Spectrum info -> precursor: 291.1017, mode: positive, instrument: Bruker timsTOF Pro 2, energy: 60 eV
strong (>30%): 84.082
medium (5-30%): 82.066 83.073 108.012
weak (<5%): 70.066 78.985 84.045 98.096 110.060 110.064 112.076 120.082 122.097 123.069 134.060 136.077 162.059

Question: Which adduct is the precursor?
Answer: [M+H]+
Question: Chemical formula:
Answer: C11H18N2O5S
Question: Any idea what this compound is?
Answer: 1-(1-methanesulfonylpiperidine-3-amido)cyclopropane-1-carboxylic acid
Question: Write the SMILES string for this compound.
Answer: CS(=O)(=O)N1CCCC(C(=O)NC2(C(=O)O)CC2)C1
